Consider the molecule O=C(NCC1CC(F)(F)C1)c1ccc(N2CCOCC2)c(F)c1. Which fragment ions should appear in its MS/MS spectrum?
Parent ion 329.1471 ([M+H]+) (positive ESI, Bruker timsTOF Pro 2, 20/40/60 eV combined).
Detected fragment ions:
mzs = { 85.0447, 109.0452, 136.0563, 138.0712, 150.0352, 164.0506, 166.0542, 180.0821, 208.0773, 285.1211, 309.1404, 329.1475 };
intensities = { 11, 10, 5, 11, 11, 6, 10, 6, 98, 7, 20, 100 };
CCS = 179.1
